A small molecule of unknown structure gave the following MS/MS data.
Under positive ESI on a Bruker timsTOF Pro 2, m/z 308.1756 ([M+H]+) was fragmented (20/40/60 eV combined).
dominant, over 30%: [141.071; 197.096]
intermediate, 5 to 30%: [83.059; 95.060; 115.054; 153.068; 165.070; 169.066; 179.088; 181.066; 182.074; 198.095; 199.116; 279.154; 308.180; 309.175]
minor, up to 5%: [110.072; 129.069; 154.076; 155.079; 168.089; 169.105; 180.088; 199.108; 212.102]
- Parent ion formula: C19H22N3O+
- Assign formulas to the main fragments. 197.096 C14H13O+; 141.071 C11H9+; 95.060 C5H7N2+
- So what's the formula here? C19H21N3O
- rdbe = 11
- Detected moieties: secondary amine, benzene ring, pyrazole
- Candidate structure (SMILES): Cn1cc(CNC2CCCOc3c2ccc2ccccc32)cn1
- Which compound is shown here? N-[(1-methyl-1H-pyrazol-4-yl)methyl]-2H,3H,4H,5H-naphtho[1,2-b]oxepin-5-amine
